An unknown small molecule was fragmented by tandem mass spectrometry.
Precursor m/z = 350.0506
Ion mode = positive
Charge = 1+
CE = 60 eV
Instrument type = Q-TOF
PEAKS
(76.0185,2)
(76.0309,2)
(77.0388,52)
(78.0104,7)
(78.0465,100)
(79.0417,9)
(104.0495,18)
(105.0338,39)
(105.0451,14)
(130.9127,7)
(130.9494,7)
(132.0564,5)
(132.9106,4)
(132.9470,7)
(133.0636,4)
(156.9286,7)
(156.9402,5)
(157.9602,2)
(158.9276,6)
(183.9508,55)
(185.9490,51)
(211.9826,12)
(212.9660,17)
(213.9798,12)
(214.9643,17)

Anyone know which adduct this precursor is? [M+H]+. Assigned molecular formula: C15H16BrN3O2. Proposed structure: c1(OCCNC(=O)c2[nH]nc(C3CC3)c2Br)ccccc1.
